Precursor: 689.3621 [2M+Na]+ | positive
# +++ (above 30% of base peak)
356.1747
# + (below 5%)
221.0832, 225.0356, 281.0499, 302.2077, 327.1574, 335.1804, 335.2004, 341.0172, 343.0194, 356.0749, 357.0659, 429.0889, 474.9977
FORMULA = C18H24FN3O2
FRAGMENTS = 356.1747 C18H24FN3NaO2+
INSTRUMENT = Bruker timsTOF Pro 2
COLLISION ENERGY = 40 eV
CCS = 239.9
